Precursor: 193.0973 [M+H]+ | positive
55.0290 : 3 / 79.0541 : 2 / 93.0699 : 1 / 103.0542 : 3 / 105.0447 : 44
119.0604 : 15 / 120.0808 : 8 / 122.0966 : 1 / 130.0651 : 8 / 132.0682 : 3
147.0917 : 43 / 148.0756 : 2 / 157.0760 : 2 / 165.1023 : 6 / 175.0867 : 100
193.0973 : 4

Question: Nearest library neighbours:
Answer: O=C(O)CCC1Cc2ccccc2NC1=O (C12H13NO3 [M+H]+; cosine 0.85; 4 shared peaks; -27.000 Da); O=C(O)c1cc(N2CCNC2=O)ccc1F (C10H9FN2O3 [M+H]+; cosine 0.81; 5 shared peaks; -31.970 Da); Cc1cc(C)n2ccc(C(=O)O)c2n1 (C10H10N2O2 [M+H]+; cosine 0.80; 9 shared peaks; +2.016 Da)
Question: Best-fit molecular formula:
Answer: C10H12N2O2
Question: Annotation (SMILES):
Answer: OC(=O)c1cc2c(nc1N)CCCC2
Question: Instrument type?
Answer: Orbitrap ID-X
Question: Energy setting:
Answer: NCE 45
